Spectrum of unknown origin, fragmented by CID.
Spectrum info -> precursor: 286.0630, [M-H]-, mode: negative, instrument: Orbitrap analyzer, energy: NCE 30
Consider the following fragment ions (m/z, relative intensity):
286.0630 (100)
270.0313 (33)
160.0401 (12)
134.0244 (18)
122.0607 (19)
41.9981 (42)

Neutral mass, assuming [M-H]-: 286.0630 + 1.0073 = 287.0703 Da.
Of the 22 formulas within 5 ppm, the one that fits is C16H14ClNO2 (-3.6 ppm, RDBE 10).
Sub-formulas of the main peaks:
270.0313 C15H9ClNO2-, loss of CH4
160.0401 C9H6NO2-, loss of C7H7Cl
134.0244 C7H4NO2-, loss of C9H9Cl
122.0607 C7H8NO-, loss of C9H5ClO
41.9981 CNO-, loss of C15H13ClO; cyanate
Possible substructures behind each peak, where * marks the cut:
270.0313 *Oc1cccc(NC(=O)C=Cc2ccc(Cl)cc2)c1
160.0401 *C=CC(=O)Nc1cccc(O*)c1
134.0244 *Oc1cccc(NC(*)=O)c1
122.0607 *Nc1cccc(OC)c1
We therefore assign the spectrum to COc1cccc(NC(=O)C=Cc2ccc(Cl)cc2)c1, a compound of formula C16H14ClNO2.
What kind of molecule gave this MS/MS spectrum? Phenylpropanoids and polyketides > Cinnamic acids and derivatives > Cinnamic acid amides
